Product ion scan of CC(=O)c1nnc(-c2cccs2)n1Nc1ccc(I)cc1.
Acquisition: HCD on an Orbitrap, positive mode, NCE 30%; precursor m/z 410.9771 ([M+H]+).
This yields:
- 94.0410 : 14
- 202.9355 : 4 "C6H4I+"
- 217.9461 : 12 "C6H5IN+"
- 218.9540 : 22 "C6H6IN+"
- 220.9458 : 26
- 230.9414 : 100
- 232.9571 : 4
- 410.9789 : 5 "C14H12IN4OS+"
